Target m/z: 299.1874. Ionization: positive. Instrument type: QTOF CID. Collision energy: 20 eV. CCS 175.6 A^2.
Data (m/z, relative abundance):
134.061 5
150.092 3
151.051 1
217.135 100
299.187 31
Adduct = [M+H]+
Neutral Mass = 298.1794
Formula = C17H22N4O
Smiles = Cc1cnn(C2CCCN(Cc3ccc(C(N)=O)cc3)C2)c1
Name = 4-{[3-(4-methyl-1H-pyrazol-1-yl)piperidin-1-yl]methyl}benzamide
